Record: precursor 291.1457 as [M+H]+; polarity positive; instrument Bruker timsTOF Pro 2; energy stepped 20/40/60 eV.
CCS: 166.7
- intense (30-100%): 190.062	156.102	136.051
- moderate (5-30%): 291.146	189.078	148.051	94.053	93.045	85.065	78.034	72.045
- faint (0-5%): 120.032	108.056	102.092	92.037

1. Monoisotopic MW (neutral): 290.1379
2. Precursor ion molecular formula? C14H19N4O3+
3. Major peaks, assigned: 190.062 C9H8N3O2+, 156.102 C8H14NO2+, 148.051 C7H6N3O+, 136.051 C6H6N3O+, 85.065 C5H9O+
4. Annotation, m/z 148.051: C7H6N3O+
5. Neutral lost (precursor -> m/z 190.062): C5H11NO
6. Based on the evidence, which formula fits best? C14H18N4O3
7. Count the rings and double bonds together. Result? 8
8. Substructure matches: amide; pyridine
9. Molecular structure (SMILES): CC1(NC(=O)CCn2nc3ccccn3c2=O)CCOC1
